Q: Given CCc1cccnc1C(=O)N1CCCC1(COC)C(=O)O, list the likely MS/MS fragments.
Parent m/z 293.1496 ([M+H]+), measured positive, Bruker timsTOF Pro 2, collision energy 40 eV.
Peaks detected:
# M/Z  Int.  Annotation
77.0393  3  C6H5+
78.0345  6  C5H4N+
79.0551  3  C6H7+
82.0659  6  C5H8N+
106.0659  100  C7H8N+
114.0923  16  C6H12NO+
134.0611  4  C8H8NO+
Collision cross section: 160.3
